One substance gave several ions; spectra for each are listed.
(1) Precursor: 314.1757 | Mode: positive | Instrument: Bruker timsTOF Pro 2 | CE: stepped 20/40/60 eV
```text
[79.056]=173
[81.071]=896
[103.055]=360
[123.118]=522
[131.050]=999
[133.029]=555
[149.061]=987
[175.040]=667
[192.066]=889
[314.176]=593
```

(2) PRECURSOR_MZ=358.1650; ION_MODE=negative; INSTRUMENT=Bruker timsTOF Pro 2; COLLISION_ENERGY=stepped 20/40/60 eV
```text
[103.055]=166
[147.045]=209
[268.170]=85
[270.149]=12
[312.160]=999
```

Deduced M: 313.1684 from 314.1757 as [M+H]+; 313.1668 from 358.1650 as [M+HCOO]-.
Q: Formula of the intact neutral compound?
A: C19H23NO3
Q: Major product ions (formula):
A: from the [M+H]+ precursor, 192.066 C10H10NO3+; 175.040 C10H7O3+; 149.061 C9H9O2+; 131.050 C9H7O+; 81.071 C6H9+
Q: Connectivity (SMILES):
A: CC(NC(=O)CC1OC(=O)c2ccccc21)C1CC2CCC1C2
Q: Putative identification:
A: N-(1-{bicyclo[2.2.1]heptan-2-yl}ethyl)-2-(3-oxo-1,3-dihydro-2-benzofuran-1-yl)acetamide
